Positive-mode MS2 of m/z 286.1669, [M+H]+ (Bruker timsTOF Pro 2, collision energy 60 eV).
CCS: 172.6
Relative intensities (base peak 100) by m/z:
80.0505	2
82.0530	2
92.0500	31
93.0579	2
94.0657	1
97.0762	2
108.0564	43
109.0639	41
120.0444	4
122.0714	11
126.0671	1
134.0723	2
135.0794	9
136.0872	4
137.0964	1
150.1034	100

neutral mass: 285.1590
precursor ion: C15H20N5O+
fragments: 150.1034 C8H12N3+, 108.0564 C5H6N3+, 92.0500 C6H6N+
formula: C15H19N5O
rdbe: 9
groups: amide; pyridine
smiles: Cc1cncc(C(=O)NCCc2nnc3n2CCCC3)c1
